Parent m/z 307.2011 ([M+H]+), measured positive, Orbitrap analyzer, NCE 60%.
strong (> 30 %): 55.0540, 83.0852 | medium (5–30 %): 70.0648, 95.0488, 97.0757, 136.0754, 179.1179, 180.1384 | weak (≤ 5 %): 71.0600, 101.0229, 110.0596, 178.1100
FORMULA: C17H26N2O3
FRAGMENTS: 97.0757 C5H9N2+, 83.0852 C6H11+, 55.0540 C4H7+
SMILES: O=C(C1CCCCC1)N1CCN(CC(O)c2ccco2)CC1
